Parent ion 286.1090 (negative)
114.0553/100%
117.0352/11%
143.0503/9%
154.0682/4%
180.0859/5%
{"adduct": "[M-H]-", "formula": "C16H17NO4", "rdbe": "9", "smiles": "O=C(O)C1CCCN1C(=O)CCc1cc2ccccc2o1", "instrument": "Bruker timsTOF Pro 2", "collision_energy": "60 eV", "ccs": "172.8"}
